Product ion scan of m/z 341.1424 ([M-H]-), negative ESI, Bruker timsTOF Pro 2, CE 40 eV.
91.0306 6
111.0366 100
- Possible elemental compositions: C11H19FN10S (-0.6 ppm), C18H19FN4O2 (+1.4 ppm), C14H15FN10 (+9.2 ppm); 56 CHNOPSFCl formulas within 10 ppm
- Top-ranked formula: C18H19FN4O2
- Enter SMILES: O=C(NCC1CC(=O)N(Cc2ccccc2)C1)Nc1ccncc1F
